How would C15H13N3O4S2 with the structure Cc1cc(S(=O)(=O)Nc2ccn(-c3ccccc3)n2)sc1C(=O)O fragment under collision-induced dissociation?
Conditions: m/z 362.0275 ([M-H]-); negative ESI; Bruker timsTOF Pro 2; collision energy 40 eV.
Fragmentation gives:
* 175.9852; 100% C5H6NO2S2-
* 158.0724; 28% C9H8N3-
* 97.0128; 16% C5H5S-
* 143.0613; 15% C9H7N2-
* 70.9965; 14%
* 160.9738; 12% C5H5O2S2-
* 318.0377; 9% C14H12N3O2S2-
* 200.9802; 6%
* 177.0357; 5%
* 141.0458; 3% C9H5N2-
* 176.9840; 2%
